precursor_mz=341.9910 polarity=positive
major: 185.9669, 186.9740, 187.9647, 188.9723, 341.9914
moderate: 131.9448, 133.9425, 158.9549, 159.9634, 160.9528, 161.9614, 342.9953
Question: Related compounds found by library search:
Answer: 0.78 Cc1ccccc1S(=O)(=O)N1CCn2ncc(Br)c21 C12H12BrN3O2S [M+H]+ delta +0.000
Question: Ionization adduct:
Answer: [M+H]+
Question: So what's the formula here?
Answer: C12H12BrN3O2S
Question: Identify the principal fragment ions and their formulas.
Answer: 185.9669 C5H5BrN3+; 159.9634 C4H5BrN2+; 158.9549 C4H4BrN2+
Question: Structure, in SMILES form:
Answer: Cc1cccc(S(=O)(=O)N2CCn3ncc(Br)c32)c1
Question: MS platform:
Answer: Bruker timsTOF Pro 2
Question: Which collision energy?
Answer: 20/40/60 eV combined
Question: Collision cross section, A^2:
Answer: 165.2
